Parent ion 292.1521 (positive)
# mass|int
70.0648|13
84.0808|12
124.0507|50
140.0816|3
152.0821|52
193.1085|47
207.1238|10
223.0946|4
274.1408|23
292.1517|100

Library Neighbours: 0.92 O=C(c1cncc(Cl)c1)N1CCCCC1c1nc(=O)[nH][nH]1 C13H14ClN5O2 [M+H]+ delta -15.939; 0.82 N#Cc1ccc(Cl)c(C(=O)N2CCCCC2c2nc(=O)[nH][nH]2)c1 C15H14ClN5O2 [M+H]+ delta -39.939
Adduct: [M+H]+
Formula: C12H17N7O2
Precursor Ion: C12H18N7O2+
Neutral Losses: H2O (water) to 274.1408
Diagnostic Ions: 84.0808 = tetrahydropyridinium (piperidine type)
Smiles: CCn1ncc(C(=O)N2CCCCC2c2nc(=O)[nH][nH]2)n1
Instrument: Bruker timsTOF Pro 2
Collision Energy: 20 eV
Ccs: 166.4
